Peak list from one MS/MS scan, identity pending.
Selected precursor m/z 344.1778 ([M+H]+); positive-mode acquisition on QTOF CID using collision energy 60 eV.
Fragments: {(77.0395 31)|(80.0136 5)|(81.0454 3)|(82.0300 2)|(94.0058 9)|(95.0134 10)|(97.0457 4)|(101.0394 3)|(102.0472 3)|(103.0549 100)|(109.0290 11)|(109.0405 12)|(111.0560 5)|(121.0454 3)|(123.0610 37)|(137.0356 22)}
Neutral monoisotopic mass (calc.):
343.1696
Looking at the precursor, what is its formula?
C19H23FN3O2+
What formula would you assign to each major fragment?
137.0356 C6H5N2O2+, 123.0610 C8H8F+, 121.0454 C8H6F+, 97.0457 C6H6F+, 80.0136 C4H2NO+
What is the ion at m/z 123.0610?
C8H8F+
Name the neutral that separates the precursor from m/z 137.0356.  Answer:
C13H18FN
Which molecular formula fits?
C19H22FN3O2
From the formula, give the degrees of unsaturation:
10
Annotated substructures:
amide; benzene ring; aryl fluoride
Give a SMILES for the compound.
Cn1nc(C(=O)N(CCc2ccc(F)cc2)C2CCCC2)ccc1=O
